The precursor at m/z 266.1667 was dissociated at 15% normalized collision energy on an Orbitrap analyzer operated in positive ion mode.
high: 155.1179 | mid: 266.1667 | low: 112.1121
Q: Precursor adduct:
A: [M+H]+
Q: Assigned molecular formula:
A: C14H20FN3O
Q: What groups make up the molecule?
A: primary amine, urea, benzene ring, piperidine, aryl fluoride
Q: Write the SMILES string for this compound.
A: NCCC1CCN(C(=O)Nc2cccc(F)c2)CC1
